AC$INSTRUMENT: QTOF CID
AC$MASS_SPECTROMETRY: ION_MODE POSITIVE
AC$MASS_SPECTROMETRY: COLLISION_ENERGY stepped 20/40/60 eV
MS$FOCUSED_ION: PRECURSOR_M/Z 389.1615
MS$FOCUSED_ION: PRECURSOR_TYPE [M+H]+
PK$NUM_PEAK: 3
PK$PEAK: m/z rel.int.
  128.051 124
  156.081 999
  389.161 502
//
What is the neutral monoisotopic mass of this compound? 388.1535. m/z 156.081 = C11H10N+. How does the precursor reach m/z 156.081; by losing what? C11H11N3O3. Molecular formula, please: C22H20N4O3. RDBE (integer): 15. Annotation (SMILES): CCn1c(=O)[nH]c2cc(C(=O)NCCc3ccc4ccccc4n3)ccc2c1=O.
